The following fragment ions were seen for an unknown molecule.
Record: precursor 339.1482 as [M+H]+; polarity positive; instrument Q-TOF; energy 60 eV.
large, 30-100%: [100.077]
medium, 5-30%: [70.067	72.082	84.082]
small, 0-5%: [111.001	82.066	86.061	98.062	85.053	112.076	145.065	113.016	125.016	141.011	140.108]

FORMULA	C17H23ClN2O3
SMILES	CN1CCOC(C(=O)N2CCC(Oc3ccccc3Cl)CC2)C1
NAME	2-[4-(2-chlorophenoxy)piperidine-1-carbonyl]-4-methylmorpholine
